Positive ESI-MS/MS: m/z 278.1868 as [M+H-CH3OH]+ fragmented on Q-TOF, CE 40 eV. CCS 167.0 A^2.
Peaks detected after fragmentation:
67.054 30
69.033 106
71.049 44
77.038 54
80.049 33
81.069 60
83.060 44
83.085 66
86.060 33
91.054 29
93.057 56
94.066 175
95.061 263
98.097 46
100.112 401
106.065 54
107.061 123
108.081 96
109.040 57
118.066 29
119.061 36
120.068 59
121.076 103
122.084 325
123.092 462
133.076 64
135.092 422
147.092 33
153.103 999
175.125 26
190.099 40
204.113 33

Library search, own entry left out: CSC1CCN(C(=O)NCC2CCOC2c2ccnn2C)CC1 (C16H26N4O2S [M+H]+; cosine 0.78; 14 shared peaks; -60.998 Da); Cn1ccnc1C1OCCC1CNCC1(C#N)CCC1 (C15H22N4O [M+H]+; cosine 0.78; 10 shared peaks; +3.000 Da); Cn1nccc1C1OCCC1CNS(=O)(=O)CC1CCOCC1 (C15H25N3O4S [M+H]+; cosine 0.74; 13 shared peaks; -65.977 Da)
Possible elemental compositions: C16H27N3O3 (+1.6 ppm), C14H32NO4P (-3.7 ppm), C10H28N7O2P (+4.9 ppm), C9H24FN9O2 (+6.6 ppm); 14 CHNOPSFCl formulas within 10 ppm
What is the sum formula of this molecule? C16H27N3O3
Canonical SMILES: C1(c2ccnn2C)OCCC1C(=O)NCC(CC)(CC)OC
